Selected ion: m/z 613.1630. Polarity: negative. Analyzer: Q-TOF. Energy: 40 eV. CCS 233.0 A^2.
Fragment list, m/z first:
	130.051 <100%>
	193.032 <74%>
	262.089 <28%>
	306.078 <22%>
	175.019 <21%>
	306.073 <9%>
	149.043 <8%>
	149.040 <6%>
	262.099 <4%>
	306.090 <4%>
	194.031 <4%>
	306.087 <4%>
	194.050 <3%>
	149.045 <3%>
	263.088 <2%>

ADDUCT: [2M-H]-
FORMULA: C15H14FNO5
PRECURSOR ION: C30H27F2N2O10-
FRAGMENTS: 306.078 C15H13FNO5-, 130.051 C5H8NO3-
NAME: 4-[2-(6-fluoro-1-benzofuran-3-yl)acetyl]morpholine-3-carboxylic acid
SMILES: O=C(O)C1COCCN1C(=O)Cc1coc2cc(F)ccc12
